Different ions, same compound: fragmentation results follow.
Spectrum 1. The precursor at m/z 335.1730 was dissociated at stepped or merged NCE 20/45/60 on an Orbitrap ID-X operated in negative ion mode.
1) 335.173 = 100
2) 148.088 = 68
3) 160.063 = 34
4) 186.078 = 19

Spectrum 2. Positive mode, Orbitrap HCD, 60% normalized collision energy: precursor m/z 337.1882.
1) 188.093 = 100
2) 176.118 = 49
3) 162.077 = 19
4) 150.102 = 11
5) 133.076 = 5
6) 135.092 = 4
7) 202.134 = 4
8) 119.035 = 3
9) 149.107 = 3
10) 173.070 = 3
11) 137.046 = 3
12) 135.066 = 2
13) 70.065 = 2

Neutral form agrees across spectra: 336.1803 from 335.1730 as [M-H]-, 336.1809 from 337.1882 as [M+H]+.
Question: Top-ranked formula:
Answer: C17H20N8
Question: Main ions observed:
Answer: from the [M+H]+ precursor, 188.093 C9H10N5+, 176.118 C10H14N3+, 162.077 C7H8N5+, 150.102 C8H12N3+, 133.076 C8H9N2+
Question: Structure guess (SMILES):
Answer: Cc1nc2c(c(N3CCN(c4ncnc5nc[nH]c45)CC3)n1)CCC2
